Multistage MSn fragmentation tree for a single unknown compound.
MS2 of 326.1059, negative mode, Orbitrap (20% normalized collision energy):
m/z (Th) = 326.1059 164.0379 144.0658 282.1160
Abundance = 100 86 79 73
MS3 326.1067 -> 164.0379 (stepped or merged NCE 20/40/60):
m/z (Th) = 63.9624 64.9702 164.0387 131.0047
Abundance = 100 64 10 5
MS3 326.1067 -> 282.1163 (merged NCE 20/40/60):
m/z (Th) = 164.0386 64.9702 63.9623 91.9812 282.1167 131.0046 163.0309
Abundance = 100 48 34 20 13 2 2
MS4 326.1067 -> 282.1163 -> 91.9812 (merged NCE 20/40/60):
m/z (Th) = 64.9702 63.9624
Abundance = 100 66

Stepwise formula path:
C15H20NO5S- -(C10H10O2)-> C5H10NO3S-
C15H20NO5S- -(CO2)-> C14H20NO3S- -(C13H18O)-> CH2NO2S-
- Determine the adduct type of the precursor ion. [M-H]-
- Molecular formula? C15H21NO5S
- Candidate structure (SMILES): N1(S(=O)(=O)Cc2c(C)cccc2C)CCC(OC)(C(=O)O)C1
